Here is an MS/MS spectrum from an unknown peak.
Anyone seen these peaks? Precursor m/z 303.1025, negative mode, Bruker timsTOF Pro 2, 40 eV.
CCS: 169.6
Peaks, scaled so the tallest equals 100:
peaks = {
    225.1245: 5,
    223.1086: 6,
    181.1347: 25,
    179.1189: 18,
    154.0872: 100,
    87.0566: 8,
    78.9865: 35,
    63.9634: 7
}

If [M-H]- is correct, the neutral compound is 303.1025 + 1.0073 = 304.1098 Da.
52 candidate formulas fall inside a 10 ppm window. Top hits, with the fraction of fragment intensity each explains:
C12H20N2O5S +1.6 ppm, 100%
C7H21ClN6O3S +4.4 ppm, 100%
C10H17FN6O2S -6.6 ppm, 100%
Candidate C12H20N2O5S preferred (+1.6 ppm, RDBE 4); candidates such as C7H21ClN6O3S achieve the same coverage only with more heteroatom kinds.
Interpretation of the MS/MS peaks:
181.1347 C10H17N2O-, loss of C2H2O4S
179.1189 C10H15N2O-, loss of C2H4O4S
154.0872 C8H12NO2-, loss of C4H7NO3S
87.0566 C3H7N2O-, loss of C9H12O4S
78.9865 CH3O2S-, loss of C11H16N2O3
Cleaved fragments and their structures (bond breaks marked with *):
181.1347 *N(C)CC(=O)N1CC2CCCC2(*)C1
179.1189 *N(C)CC(=O)N1CC2CCCC2(*)C1
154.0872 *N1CC2CCCC2(C(=O)O)C1
78.9865 *S(C)(=O)=O
Verdict: C1CCC2(C(=O)O)CN(C(=O)CN(C)S(C)(=O)=O)CC12 (formula C12H20N2O5S).
